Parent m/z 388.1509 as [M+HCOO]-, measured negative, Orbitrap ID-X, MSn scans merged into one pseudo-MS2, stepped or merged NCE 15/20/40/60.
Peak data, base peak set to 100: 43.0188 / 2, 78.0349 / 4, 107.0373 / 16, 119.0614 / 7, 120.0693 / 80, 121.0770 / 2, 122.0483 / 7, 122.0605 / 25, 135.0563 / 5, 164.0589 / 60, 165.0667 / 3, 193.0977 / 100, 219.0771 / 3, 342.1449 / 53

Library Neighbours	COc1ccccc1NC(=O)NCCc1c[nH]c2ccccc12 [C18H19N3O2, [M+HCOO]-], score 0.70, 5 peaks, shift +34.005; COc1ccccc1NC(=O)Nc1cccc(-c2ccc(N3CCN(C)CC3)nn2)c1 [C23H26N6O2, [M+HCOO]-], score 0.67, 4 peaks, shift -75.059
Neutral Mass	343.1532
Formula	C18H21N3O4
Fragments	342.1449 C18H20N3O4-, 193.0977 C10H13N2O2-, 164.0589 C8H8N2O2-, 122.0605 C7H8NO-, 120.0693 C7H8N2-
Smiles	CCOC(=O)c1cc(NC(=O)Nc2cccc(OC)c2)c(C)nc1C
